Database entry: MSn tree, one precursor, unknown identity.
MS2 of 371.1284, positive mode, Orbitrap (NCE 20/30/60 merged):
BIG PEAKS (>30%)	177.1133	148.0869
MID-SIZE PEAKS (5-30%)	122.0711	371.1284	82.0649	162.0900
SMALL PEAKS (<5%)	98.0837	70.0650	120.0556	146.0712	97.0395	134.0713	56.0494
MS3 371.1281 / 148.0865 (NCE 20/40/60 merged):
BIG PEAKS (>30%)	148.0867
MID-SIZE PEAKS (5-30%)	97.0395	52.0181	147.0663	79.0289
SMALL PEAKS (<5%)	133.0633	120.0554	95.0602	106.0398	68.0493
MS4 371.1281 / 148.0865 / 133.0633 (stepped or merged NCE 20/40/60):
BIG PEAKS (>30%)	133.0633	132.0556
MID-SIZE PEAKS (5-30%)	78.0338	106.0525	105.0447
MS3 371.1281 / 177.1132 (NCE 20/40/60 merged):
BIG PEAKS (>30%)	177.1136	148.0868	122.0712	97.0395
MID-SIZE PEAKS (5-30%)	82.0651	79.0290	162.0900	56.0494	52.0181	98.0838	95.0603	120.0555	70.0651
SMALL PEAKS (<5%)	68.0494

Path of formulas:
C17H19N6O2S+, minus C9H9N3O2S gives C8H10N3+, minus CH3 gives C7H7N3+
C17H19N6O2S+, minus C8H6N2O2S gives C9H13N4+
ADDUCT: [M+H]+
FORMULA: C17H18N6O2S
SMILES: s1cc(-c2ccco2)nc1NC(=O)CN1CCN(c2cnccn2)CC1
